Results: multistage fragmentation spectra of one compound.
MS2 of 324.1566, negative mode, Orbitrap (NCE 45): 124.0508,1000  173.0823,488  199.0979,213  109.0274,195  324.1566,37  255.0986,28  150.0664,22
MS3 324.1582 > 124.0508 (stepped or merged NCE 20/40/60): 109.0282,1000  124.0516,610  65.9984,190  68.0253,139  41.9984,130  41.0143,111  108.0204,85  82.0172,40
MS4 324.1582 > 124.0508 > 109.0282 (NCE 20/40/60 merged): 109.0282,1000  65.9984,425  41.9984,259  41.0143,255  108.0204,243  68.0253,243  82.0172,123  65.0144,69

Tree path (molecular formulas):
C16H18N7O- -(C11H12N4)-> C5H6N3O- -(CH3)-> C4H3N3O-
{"adduct": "[M-H]-", "formula": "C16H19N7O", "smiles": "COc1cc(N2CCN(c3ncnc4cc(C)[nH]c34)CC2)ncn1", "name": "4-methoxy-6-(4-{6-methyl-5H-pyrrolo[3,2-d]pyrimidin-4-yl}piperazin-1-yl)pyrimidine"}
